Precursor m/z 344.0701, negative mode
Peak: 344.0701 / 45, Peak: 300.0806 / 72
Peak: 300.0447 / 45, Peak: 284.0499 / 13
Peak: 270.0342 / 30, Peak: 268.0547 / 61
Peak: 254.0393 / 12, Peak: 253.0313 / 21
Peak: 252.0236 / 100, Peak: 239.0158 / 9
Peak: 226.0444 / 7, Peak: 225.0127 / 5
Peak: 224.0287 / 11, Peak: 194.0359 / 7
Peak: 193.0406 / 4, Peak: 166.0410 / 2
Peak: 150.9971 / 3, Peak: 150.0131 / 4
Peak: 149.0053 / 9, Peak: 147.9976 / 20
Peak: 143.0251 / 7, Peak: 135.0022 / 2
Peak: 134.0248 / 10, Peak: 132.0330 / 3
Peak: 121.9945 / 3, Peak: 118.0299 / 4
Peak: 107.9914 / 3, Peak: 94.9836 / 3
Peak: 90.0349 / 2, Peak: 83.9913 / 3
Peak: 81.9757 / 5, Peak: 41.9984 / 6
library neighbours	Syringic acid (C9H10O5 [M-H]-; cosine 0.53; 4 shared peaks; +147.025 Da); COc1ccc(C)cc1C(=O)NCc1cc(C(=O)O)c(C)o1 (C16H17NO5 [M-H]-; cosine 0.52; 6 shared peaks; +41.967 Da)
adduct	[M-H]-
candidate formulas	C16H15N3O4S (-2.8 ppm), C14H9F2N7O2 (-3.5 ppm), C13H17Cl2N5O2 (+4.2 ppm); 46 CHNOPSFCl formulas within 5 ppm
formula	C16H15N3O4S
smiles	c1sc2c(NCc3ccc(OC)cc3OC)ncnc2c1C(=O)O
instrument	Orbitrap ID-X, MSn scans merged into one pseudo-MS2
collision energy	merged NCE 20/30/40/60
